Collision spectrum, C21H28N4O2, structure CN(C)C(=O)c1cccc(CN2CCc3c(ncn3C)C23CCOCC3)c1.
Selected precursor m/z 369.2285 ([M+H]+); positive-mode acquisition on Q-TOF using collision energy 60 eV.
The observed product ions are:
ions = [
    (91.0549, 46),
    (108.0815, 13),
    (109.0768, 8),
    (119.0498, 100),
    (133.0766, 10),
    (134.0849, 20),
    (149.1082, 73),
    (161.1082, 9)
]
CCS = 182.6
